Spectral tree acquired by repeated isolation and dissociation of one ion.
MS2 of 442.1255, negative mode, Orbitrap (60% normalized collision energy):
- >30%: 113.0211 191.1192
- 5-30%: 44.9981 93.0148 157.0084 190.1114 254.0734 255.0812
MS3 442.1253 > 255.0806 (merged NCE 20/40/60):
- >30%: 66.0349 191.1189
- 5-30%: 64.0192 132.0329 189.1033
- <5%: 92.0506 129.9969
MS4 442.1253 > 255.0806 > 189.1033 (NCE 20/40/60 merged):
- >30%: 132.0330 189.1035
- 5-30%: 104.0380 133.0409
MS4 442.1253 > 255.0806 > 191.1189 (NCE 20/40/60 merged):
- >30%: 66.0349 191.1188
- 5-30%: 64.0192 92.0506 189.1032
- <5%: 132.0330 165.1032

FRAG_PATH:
C19H22F2N3O5S- -(C8H7F2NO2)-> C11H15N2O3S- -(H2O2S)-> C11H13N2O-
C19H22F2N3O5S- -(C8H7F2NO2)-> C11H15N2O3S- -(O2S)-> C11H15N2O-
Adduct: [M+HCOO]-
Formula: C18H21F2N3O3S
Smiles: CC(C)CN1CCn2cc(S(=O)(=O)NCc3ccc(F)cc3F)cc2C1=O
